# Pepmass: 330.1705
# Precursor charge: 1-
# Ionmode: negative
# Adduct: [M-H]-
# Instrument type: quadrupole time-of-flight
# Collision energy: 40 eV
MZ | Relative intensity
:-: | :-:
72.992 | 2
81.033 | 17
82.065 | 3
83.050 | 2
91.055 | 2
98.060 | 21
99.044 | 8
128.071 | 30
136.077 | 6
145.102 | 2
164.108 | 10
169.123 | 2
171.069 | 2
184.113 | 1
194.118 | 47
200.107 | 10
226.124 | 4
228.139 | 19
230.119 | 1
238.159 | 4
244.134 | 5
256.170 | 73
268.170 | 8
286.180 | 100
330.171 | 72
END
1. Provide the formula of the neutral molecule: C19H25NO4
2. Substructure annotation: carboxylic acid, amide, benzene ring
3. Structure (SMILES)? Cc1cccc(C2(NC(=O)C3CC(C)C(C(=O)O)O3)CCCC2)c1
